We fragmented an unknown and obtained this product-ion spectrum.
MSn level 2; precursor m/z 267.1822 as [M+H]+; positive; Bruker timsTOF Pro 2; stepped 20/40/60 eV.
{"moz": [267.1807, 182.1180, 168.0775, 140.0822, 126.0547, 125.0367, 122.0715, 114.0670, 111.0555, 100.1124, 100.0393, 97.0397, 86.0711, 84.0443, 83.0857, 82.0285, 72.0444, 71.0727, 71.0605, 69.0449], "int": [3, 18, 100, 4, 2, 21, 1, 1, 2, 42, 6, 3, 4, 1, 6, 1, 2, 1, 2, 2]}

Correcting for [M+H]+, the parent compound comes out at 267.1822 - 1.0073 = 266.1749 Da.
Only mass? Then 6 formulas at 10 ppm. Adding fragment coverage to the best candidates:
C10H23FN4O3 -1.9 ppm, 81%
C13H22N4O2 +2.4 ppm, 90%
C11H27N2O3P -3.8 ppm, 84%
C12H27ClN2O2 -4.4 ppm, 77%
C8H23ClN8 +5.6 ppm, 81%
The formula C13H22N4O2 best accounts for the observed fragments, at +2.4 ppm and RDBE 5.
Fragment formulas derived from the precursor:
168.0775 C7H10N3O2+, loss of C6H13N
140.0822 C6H10N3O+, loss of C7H13NO
100.1124 C6H14N+, loss of C7H9N3O2
86.0711 C3H8N3+, loss of C10H15NO2
83.0857 C6H11+, loss of C7H12N4O2
Likely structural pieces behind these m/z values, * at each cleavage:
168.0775 *C(=O)CCc1nc(N(C)C)no1
140.0822 *CCc1nc(N(C)C)no1
100.1124 *NC1(C(C)C)CC1
83.0857 *C1(C(C)C)CC1
Compound: CC(C)C1(NC(=O)CCc2nc(N(C)C)no2)CC1; Formula: C13H22N4O2
